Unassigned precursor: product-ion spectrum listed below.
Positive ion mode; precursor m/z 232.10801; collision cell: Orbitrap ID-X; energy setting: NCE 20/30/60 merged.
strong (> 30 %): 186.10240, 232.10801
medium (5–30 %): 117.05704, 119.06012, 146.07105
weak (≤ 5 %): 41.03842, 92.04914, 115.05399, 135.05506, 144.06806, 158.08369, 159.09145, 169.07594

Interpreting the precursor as [M+H]+ gives M = 232.10801 - 1.0073, i.e. 231.1007 Da.
Entry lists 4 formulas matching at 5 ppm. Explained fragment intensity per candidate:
C12H13N3O2 -0.2 ppm, 100%
C9H17ClF3N +2.5 ppm, 0%
C7H14ClN7 +3.5 ppm, 4%
C7H16F3N3S -4.2 ppm, 2%
Second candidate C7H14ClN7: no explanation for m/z 186.10240. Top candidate C12H13N3O2: C11H12N3+.
Fragment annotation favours C12H13N3O2, with a -0.2 ppm error and RDBE of 8.
The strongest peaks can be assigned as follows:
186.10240 C11H12N3+, loss of formic acid (or H2O + CO) (CH2O2)
146.07105 C8H8N3+, loss of C4H6O2
For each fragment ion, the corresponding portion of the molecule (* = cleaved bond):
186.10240 *Cn1nc(C2CC2)c2cc(C)cnc21
146.07105 *Cn1nc(*)c2cc(C)cnc21
Pretty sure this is Cc1cnc2c(c1)c(C1CC1)nn2CC(=O)O - formula checks out as C12H13N3O2.
